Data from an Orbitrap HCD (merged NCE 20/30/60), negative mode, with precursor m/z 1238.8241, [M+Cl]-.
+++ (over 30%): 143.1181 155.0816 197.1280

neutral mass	1203.8570
formula	C62H113N11O12
groups	lactam; alcohol
smiles	CCCCC(C)C(O)C1C(=O)NC(CC)C(=O)N(C)CC(=O)N(C)C(CC(C)C)C(=O)NC(C(C)C)C(=O)N(C)C(CC(C)C)C(=O)NC(C)C(=O)NC(C)C(=O)N(C)C(CC(C)C)C(=O)N(C)C(CC(C)C)C(=O)N(C)C(C(C)C)C(=O)N1C
name	Dihydrocyclosporin A
